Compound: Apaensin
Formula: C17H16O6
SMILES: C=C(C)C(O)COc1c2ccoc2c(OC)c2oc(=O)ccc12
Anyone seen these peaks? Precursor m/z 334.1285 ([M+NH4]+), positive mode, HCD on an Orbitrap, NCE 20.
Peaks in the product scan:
BEGIN PEAKS
| 231.029 | 100 |
| 233.045 | 18 |
| 299.092 | 14 |
END PEAKS
